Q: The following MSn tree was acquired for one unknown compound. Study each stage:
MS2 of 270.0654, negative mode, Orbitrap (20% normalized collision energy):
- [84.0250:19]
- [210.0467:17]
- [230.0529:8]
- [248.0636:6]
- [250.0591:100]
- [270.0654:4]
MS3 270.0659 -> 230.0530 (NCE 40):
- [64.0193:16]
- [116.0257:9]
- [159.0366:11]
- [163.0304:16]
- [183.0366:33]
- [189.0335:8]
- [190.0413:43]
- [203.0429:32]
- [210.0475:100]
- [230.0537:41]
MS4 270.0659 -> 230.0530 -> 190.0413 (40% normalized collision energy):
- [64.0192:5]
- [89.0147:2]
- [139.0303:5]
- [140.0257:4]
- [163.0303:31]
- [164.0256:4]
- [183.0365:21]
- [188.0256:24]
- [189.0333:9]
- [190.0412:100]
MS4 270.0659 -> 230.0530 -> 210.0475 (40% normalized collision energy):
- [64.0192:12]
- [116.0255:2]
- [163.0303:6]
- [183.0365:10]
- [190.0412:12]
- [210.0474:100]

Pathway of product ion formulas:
C12H8F4N3- -(F2H2)-> C12H6F2N3- -(F2H2)-> C12H4N3-
C12H8F4N3- -(F2H2)-> C12H6F2N3- -(FH)-> C12H5FN3-
Q: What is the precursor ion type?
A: [M-H]-
Q: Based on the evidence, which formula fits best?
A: C12H9F4N3
Q: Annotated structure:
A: Fc1ccc2ncnc(NC3CC3C(F)(F)F)c2c1
Q: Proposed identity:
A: 6-fluoro-N-[(1R,2R)-2-(trifluoromethyl)cyclopropyl]quinazolin-4-amine
